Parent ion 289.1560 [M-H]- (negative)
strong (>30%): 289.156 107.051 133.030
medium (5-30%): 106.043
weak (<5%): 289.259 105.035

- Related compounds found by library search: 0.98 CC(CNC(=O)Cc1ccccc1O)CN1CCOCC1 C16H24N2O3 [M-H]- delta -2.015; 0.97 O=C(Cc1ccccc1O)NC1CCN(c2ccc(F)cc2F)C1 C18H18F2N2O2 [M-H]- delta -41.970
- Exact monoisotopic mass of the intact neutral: 290.1630
- Which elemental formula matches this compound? C16H22N2O3
- Determine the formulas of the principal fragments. 133.030 C8H5O2-, 107.051 C7H7O-, 106.043 C7H6O-
- Functional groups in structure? amide, lactam, phenol, benzene ring
- Write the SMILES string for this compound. CC(CCN1CCCC1=O)NC(=O)Cc1ccccc1O
- Instrument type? Bruker timsTOF Pro 2
- Which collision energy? stepped 20/40/60 eV
- Collision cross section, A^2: 167.5
